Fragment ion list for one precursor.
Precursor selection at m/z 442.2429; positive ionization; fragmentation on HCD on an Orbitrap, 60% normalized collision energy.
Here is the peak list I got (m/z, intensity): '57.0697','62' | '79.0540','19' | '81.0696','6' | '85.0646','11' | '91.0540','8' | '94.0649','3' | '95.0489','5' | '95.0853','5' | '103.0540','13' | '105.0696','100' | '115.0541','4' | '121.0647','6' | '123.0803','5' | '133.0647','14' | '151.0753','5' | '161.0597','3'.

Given [M+NH4]+, one obtains M = 442.2429 - 18.0338 = 424.2091 Da.
There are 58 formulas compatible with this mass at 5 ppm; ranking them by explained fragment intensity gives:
C22H32O8 -1.5 ppm, 100%
C19H24N10O2 +1.7 ppm, 100%
C23H36O3S2 -3.6 ppm, 100%
Result: C22H32O8 (-1.5 ppm, RDBE 7). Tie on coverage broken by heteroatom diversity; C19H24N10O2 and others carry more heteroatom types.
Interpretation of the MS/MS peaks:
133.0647 C9H9O+, loss of C13H27NO7
121.0647 C8H9O+, loss of C14H27NO7
105.0696 C8H9+, loss of C14H27NO8
91.0540 C7H7+, loss of C15H29NO8
85.0646 C5H9O+, loss of C17H27NO7
79.0540 C6H7+, loss of C16H29NO8
57.0697 C4H9+, loss of C18H27NO8; butyl cation
We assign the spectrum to Didrovaltrate, formula C22H32O8, SMILES O=C(CC(C)C)OCC1=COC(OC(=O)CC(C)C)C2C1CC(OC(C)=O)C21CO1.
